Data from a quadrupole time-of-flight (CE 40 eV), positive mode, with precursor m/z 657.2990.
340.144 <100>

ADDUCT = [2M+Na]+
FORMULA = C17H20FN3O2
FRAGMENTS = 340.144 C17H20FN3NaO2+
